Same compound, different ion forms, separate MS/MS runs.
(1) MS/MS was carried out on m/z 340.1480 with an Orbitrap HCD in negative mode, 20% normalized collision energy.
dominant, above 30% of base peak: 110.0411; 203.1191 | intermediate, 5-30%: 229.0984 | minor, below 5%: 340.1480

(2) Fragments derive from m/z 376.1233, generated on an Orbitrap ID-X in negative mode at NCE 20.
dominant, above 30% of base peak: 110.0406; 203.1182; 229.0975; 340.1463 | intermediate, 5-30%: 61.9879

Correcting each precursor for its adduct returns 341.1553 from 340.1480 as [M-H]-; 341.1539 from 376.1233 as [M+Cl]-.
1. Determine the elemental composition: C19H20FN3O2
2. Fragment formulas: from the [M-H]- precursor, 229.0984 C13H13N2O2-, 203.1191 C12H15N2O-, 110.0411 C6H5FN-
3. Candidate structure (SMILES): c1c(NC(=O)Nc2ccccc2F)ccc2c1CN(C(=O)CC)CC2
